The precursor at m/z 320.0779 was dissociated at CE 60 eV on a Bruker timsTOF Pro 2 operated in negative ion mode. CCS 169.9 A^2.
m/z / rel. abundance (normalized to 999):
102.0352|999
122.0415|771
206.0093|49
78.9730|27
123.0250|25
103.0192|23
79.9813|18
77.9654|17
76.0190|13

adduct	[M-H]-
candidate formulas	C8H21ClN3O6P (-1.5 ppm), C13H17F2NO4S (+1.7 ppm), C9H16F4N3O3P (-4.2 ppm), C14H10F3N5O (+4.5 ppm), C10H16ClF4N3O2 (-4.8 ppm); 64 CHNOPSFCl formulas within 10 ppm
formula	C13H17F2NO4S
fragments	206.0093 C7H6F2NO2S-
smiles	CCC(C)(CNS(=O)(=O)c1ccc(C(F)F)cc1)C(=O)O
name	2-{[4-(difluoromethyl)benzenesulfonamido]methyl}-2-methylbutanoic acid
